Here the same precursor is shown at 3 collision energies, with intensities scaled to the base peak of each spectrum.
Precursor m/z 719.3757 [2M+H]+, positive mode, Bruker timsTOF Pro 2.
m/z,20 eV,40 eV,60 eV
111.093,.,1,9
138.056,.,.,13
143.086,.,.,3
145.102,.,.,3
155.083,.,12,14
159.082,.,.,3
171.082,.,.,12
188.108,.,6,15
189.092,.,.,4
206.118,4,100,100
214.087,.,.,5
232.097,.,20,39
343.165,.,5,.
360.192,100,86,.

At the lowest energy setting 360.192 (C19H26N3O4+) is the base peak; at the highest, 206.118 (C12H16NO2+) is.
Q: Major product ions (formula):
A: 360.192 C19H26N3O4+, 232.097 C13H14NO3+, 206.118 C12H16NO2+, 188.108 C12H14NO+, 171.082 C12H11O+, 155.083 C7H11N2O2+, 138.056 C7H8NO2+
Q: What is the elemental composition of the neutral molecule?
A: C19H25N3O4
Q: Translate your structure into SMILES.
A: NC(=O)C1CCC(NC(=O)N2CCC(c3ccccc3C(=O)O)CC2)C1
